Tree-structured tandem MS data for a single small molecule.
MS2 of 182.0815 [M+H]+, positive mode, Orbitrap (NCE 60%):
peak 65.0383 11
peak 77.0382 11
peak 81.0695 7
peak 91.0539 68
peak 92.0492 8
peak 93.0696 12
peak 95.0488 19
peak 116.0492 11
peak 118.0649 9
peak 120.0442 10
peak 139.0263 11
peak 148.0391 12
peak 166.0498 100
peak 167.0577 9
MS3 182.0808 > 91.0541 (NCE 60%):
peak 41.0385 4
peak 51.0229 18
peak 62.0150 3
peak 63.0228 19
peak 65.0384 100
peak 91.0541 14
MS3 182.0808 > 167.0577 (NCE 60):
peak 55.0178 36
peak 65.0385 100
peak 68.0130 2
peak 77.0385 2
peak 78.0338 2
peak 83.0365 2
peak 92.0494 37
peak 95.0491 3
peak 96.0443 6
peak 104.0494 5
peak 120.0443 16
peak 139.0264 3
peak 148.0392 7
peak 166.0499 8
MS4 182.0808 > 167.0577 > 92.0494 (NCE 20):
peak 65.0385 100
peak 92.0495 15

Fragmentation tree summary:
C9H12NO3+ -(CH3)-> C8H9NO3+ -(C2H3O3)-> C6H6N+
Question: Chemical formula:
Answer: C9H11NO3
Question: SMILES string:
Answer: CC(C)c1cc(C(=O)O)cc(=O)[nH]1
